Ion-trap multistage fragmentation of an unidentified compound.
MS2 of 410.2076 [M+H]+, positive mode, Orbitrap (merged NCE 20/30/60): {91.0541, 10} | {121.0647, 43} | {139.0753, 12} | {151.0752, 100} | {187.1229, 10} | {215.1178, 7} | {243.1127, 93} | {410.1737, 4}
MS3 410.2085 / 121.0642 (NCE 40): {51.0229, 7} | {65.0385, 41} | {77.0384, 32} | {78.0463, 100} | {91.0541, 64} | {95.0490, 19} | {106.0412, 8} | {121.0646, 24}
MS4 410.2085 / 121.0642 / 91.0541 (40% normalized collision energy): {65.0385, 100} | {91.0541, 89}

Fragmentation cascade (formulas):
C23H28N3O4+, minus C15H19N3O3 gives C8H9O+, minus CH2O gives C7H7+
Which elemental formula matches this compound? C23H27N3O4
Annotated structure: COc1ccc(CNC(=O)c2ccc3c(c2)N(C)C(=O)C2CCCCN32)c(OC)c1
Compound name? N-[(2,4-DIMETHOXYPHENYL)METHYL]-5-METHYL-6-OXO-5H,6H,6AH,7H,8H,9H,10H-PYRIDO[1,2-A]QUINOXALINE-3-CARBOXAMIDE
